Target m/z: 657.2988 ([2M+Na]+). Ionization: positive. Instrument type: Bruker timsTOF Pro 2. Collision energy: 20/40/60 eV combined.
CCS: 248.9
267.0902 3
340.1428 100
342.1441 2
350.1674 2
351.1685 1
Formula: C17H20FN3O2
Fragments: 340.1428 C17H20FN3NaO2+
Rdbe: 9
